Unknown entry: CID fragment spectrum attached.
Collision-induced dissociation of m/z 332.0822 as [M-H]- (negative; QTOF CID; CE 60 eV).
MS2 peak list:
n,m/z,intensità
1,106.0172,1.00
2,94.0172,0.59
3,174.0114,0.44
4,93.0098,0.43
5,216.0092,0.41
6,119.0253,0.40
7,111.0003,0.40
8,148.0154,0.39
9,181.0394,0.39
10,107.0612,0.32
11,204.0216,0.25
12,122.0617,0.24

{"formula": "C16H16ClN3O3", "smiles": "O=C(O)CN(Cc1ccc(Cl)cc1)C(=O)c1cnn(C2CC2)c1"}
